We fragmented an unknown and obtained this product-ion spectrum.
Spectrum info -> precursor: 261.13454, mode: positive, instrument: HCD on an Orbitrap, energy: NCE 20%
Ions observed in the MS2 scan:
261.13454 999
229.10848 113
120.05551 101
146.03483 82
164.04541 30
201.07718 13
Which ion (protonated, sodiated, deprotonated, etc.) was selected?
[M+H]+
Proposed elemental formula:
C13H16N4O2
Output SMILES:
COC1(CNC(=O)c2cnc3cccnn23)CCC1
